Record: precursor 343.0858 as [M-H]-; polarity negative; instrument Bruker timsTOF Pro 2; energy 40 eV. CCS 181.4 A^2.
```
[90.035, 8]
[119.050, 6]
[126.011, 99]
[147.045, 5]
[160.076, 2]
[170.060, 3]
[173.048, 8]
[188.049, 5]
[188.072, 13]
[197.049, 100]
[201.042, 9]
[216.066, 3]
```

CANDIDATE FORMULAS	C18H17ClN2O3 (+0.9 ppm), C11H20O12 (-7.0 ppm), C14H13ClN8O (+8.7 ppm); 91 CHNOPSFCl formulas within 10 ppm
FORMULA	C18H17ClN2O3
FRAGMENTS	197.049 C9H10ClN2O-, 188.072 C11H10NO2-, 126.011 C6H5ClN-
RDBE	11
GROUPS	amide, benzene ring, aryl chloride
SMILES	CN(CC(=O)Nc1ccccc1Cl)C(=O)C1COc2ccccc21
